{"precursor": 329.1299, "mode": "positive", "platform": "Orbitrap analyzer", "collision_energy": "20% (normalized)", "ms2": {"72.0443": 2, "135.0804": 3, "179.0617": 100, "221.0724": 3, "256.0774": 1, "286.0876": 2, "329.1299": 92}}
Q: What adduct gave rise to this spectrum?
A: [M+H]+
Q: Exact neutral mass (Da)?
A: 328.1223
Q: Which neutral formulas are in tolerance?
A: C9H19F2N6O3P (+0.6 ppm), C18H17FN2O3 (+0.9 ppm), C8H15F3N8O3 (+2.1 ppm); 31 CHNOPSFCl formulas within 5 ppm
Q: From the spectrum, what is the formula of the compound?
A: C18H17FN2O3
Q: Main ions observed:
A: 179.0617 C9H8FN2O+
Q: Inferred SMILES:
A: COc1ccc(C2CN(c3nc4ccc(F)cc4o3)CCO2)cc1
